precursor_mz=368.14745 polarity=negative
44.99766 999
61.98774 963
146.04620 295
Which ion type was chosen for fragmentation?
[M+HCOO]-
Assigned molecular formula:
C16H17N7O
Proposed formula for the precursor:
C17H18N7O3-
Functional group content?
amide; pyridine; pyrrolidine
Putative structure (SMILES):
O=C(NCc1nnc2ccc(N3CCCC3)nn12)c1ccncc1
Instrument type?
Orbitrap ID-X
CE:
NCE 60
